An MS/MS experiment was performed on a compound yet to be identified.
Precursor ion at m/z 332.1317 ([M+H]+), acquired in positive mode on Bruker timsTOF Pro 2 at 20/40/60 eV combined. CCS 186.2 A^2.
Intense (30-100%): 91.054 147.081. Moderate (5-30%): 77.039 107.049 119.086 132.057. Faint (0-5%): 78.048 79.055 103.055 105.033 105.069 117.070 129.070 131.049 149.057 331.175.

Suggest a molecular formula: C18H21NO3S
Assigned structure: Cc1ccc(S(=O)(=O)NCC2CCOc3ccccc32)cc1C
